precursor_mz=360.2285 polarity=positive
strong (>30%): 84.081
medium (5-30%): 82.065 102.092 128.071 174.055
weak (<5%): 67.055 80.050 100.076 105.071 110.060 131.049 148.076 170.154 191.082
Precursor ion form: [M+H]+. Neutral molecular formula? C20H29N3O3. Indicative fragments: 84.081 = tetrahydropyridinium (piperidine type). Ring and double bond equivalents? 8. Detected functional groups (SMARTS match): amide; urea; benzene ring; piperidine. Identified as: N-[2-(3-carbamoylphenyl)ethyl]-4-(cyclopentyloxy)piperidine-1-carboxamide. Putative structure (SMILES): NC(=O)c1cccc(CCNC(=O)N2CCC(OC3CCCC3)CC2)c1. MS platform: Bruker timsTOF Pro 2. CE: 40 eV. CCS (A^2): 186.5.
